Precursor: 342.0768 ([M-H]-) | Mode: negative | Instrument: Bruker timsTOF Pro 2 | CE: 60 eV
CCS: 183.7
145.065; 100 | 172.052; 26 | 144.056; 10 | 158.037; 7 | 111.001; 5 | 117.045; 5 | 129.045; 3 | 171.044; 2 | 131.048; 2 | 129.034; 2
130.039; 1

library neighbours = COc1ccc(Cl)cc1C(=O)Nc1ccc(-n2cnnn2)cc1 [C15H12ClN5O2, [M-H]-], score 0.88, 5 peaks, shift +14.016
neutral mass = 343.0836
formula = C16H14ClN5O2
smiles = COc1ccc(Cl)cc1C(=O)Nc1ccc(-n2cnnn2)c(C)c1
